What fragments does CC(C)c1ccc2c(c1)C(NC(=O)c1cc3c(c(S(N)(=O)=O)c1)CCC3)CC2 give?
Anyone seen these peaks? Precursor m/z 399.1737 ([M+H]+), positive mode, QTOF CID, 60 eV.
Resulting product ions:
+++ [above 30% of base peak]: 117.071 | ++ [5-30%]: 91.055, 115.055, 143.050, 159.118 | + [below 5%]: 119.086, 132.082, 160.076
